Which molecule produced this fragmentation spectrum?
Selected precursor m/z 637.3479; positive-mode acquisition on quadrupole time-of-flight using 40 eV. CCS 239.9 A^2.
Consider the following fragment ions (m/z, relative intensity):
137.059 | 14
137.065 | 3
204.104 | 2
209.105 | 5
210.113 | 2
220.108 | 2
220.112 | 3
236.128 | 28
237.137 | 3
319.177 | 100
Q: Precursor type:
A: [2M+H]+
Q: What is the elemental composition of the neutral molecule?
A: C16H22N4O3
Q: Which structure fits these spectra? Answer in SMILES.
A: CCc1oc(C(=O)N2CC(OC)CC2c2nncn2C)cc1C
